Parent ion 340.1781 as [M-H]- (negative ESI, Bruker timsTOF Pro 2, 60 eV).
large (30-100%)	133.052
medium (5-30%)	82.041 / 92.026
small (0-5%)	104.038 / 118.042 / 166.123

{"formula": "C18H23N5O2", "smiles": "O=C(Nc1ccnc2ccnn12)C1CC(=O)N(C2CCCCCC2)C1"}
